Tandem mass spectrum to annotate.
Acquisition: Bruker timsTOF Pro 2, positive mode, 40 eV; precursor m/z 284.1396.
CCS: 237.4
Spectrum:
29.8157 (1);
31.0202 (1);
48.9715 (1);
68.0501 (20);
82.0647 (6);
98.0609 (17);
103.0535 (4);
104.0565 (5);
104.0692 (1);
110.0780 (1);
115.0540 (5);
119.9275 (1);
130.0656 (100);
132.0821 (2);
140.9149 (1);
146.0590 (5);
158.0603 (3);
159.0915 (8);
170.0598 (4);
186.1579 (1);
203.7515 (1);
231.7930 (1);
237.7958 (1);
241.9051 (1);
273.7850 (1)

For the [M+H]+ case the neutral comes to 284.1396 - 1.0073 = 283.1323 Da.
Even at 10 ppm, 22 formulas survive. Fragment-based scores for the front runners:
C7H19FN7O2P +0.5 ppm, 93%
C16H17N3O2 +0.9 ppm, 92%
C9H14FN9O +6.3 ppm, 92%
Parsimony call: C16H17N3O2 (+0.9 ppm, RDBE 10) beats C7H19FN7O2P, which covers the fragments equally but needs more heteroatom kinds.
Identify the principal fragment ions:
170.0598 C11H8NO+, loss of C5H10N2O
159.0915 C10H11N2+, loss of C6H7NO2
158.0603 C10H8NO+, loss of C6H10N2O
130.0656 C9H8N+, loss of C7H10N2O2; indolylmethyl (quinolinium)
115.0540 C9H7+, loss of C7H11N3O2
98.0609 C5H8NO+, loss of C11H10N2O
82.0647 C5H8N+, loss of C11H10N2O2
68.0501 C4H6N+, loss of C12H12N2O2
Annotated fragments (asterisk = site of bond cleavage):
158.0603 *C(=O)Cc1c[nH]c2ccccc12
130.0656 *Cc1c[nH]c2ccccc12
98.0609 *c1c(C)noc1C
Formula C16H17N3O2 - structure Cc1noc(C)c1CNC(=O)Cc1c[nH]c2ccccc12.
